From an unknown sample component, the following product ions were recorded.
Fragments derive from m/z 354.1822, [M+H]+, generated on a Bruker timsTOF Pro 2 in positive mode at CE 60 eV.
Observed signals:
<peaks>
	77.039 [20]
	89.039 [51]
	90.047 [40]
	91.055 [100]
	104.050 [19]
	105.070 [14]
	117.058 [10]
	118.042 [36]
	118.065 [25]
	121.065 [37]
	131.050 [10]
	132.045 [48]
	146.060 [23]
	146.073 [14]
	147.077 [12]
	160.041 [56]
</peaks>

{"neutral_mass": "353.1739", "precursor_ion": "C20H24N3O3+", "fragments": "160.041 C9H6NO2+; 91.055 C7H7+; 89.039 C7H5+", "diagnostic_ions": "91.055 = benzyl/tropylium; 77.039 = phenyl", "formula": "C20H23N3O3", "rdbe": "11", "groups": "amide, methoxy, urea, benzene ring, pyrrolidine", "smiles": "C(N)(=O)NCc1ccc(C(=O)N2CCC(c3ccc(OC)cc3)C2)cc1", "name": "({4-[3-(4-methoxyphenyl)pyrrolidine-1-carbonyl]phenyl}methyl)urea"}
